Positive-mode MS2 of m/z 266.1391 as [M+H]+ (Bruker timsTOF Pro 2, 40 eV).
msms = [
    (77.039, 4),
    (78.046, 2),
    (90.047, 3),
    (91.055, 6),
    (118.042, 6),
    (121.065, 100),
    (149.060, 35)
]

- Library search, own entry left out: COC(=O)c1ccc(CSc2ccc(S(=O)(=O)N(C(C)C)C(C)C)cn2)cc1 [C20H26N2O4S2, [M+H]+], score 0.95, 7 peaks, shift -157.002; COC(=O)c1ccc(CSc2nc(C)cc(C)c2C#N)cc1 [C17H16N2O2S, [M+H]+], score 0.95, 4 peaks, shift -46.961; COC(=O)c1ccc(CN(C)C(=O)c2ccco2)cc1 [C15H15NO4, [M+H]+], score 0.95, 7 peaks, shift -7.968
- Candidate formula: C14H19NO4
- Any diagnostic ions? 91.055 = benzyl/tropylium; 77.039 = phenyl
- What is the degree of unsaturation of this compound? 6
- Contained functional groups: ester, amide, methoxy, benzene ring
- Top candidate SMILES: O(CC)CC(=O)N(C)Cc1ccc(C(=O)OC)cc1
